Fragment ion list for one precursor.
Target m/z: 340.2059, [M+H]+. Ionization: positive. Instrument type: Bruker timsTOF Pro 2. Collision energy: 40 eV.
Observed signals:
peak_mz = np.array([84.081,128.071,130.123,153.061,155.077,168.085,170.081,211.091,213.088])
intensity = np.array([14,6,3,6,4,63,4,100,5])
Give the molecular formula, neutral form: C17H29N3O2S. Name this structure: N-[2-(4-tert-butyl-1,3-thiazol-2-yl)ethyl]-4-ethoxypiperidine-1-carboxamide. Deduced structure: CCOC1CCN(C(=O)NCCc2nc(C(C)(C)C)cs2)CC1.
